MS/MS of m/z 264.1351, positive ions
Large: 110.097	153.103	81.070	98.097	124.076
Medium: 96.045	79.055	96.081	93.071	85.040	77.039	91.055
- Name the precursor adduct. [M+H]+
- Formula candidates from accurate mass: C13H17N3O3 (+3.2 ppm), C12H22ClNO3 (-3.8 ppm), C11H19F2N3S (+4.0 ppm), C10H21N3O3S (-9.6 ppm); 12 CHNOPSFCl formulas within 10 ppm
- Deduce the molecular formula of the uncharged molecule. C13H17N3O3
- Functional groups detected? imide; urea
- Tentative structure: Cc1cc(CN2C(=O)NC3(CCCCC3)C2=O)no1
- Instrument: Bruker timsTOF Pro 2
- Which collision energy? 40 eV
- Collision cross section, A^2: 158.9
